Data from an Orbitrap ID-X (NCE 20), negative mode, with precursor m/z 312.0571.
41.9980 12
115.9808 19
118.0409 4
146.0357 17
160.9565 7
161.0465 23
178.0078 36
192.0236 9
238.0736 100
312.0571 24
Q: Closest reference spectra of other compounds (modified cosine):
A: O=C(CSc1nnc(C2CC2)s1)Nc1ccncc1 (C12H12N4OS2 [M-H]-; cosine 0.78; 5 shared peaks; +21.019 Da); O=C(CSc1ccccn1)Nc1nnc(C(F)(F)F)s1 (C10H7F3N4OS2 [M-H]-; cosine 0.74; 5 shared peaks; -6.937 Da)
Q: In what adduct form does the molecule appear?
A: [M-H]-
Q: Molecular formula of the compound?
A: C14H11N5O2S
Q: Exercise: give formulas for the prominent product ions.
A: 192.0236 C8H6N3OS-; 178.0078 C7H4N3OS-; 146.0357 C7H4N3O-; 118.0409 C6H4N3-; 41.9980 CNO-
Q: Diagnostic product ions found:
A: 41.9980 = cyanate
Q: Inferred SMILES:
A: O=C(CSc1nnc(-c2cccnc2)o1)Nc1ccccn1
Q: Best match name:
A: N-(2-pyridinyl)-2-[[5-(3-pyridinyl)-1,3,4-oxadiazol-2-yl]thio]acetamide
